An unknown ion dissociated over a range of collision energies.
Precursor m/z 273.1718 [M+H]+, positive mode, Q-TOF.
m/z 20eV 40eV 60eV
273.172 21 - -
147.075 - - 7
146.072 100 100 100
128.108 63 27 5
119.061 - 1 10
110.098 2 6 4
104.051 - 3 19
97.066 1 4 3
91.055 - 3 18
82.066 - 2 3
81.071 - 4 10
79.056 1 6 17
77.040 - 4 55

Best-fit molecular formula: C15H20N4O. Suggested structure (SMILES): c1ccc(-n2cnnc2CNCC2CCCCO2)cc1.
